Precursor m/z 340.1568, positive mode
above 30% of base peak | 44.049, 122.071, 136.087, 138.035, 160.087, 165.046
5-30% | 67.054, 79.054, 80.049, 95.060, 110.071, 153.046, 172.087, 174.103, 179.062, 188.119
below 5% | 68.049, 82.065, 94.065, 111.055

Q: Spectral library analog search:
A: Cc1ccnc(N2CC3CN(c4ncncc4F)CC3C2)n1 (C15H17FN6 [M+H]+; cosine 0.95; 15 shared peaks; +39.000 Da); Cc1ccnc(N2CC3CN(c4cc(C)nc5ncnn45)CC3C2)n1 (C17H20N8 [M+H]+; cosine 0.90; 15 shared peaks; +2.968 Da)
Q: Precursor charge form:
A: [M+H]+
Q: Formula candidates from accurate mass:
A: C18H18FN5O (0.0 ppm), C18H26FNS2 (+1.3 ppm), C20H22ClN3 (-2.1 ppm); 22 CHNOPSFCl formulas within 5 ppm
Q: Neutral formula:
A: C18H18FN5O
Q: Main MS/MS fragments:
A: 188.119 C11H14N3+, 174.103 C10H12N3+, 165.046 C8H6FN2O+, 160.087 C9H10N3+, 138.035 C7H5FNO+, 136.087 C7H10N3+, 122.071 C6H8N3+, 44.049 C2H6N+
Q: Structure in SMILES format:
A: c1(N2CC3CN(c4nccc(C)n4)CC3C2)nc2ccc(F)cc2o1
Q: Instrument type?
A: Orbitrap ID-X
Q: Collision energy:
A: NCE 60
